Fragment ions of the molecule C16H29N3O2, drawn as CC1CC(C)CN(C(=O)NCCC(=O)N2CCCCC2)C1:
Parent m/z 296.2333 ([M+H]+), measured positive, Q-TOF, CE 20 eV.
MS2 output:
30-100%: 114.129 [C7H16N+],183.114 [C9H15N2O2+],211.145 [C11H19N2O2+] | 5-30%: 140.108 [C8H14NO+],296.234 [C16H30N3O2+]
